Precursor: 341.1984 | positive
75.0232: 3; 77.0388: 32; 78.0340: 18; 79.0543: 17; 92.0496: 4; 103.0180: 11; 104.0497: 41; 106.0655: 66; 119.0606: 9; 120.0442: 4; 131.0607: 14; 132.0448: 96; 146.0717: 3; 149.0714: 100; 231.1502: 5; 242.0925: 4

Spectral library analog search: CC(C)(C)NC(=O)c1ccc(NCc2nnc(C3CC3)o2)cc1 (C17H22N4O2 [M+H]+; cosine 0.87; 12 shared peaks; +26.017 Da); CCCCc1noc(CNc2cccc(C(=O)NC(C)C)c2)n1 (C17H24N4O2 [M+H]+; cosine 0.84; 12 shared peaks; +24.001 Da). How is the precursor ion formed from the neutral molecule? [M+H]+. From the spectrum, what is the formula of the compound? C19H24N4O2. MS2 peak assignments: 149.0714 C8H9N2O+; 132.0448 C8H6NO+; 131.0607 C8H7N2+; 106.0655 C7H8N+; 104.0497 C7H6N+; 79.0543 C6H7+; 78.0340 C5H4N+; 77.0388 C6H5+. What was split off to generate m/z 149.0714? C11H16N2O. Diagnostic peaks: 77.0388 = phenyl. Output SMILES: O=C(NC1CCCCC1)c1ccc(NCc2noc(C3CC3)n2)cc1. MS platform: Bruker timsTOF Pro 2. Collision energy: 60 eV. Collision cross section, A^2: 197.3.
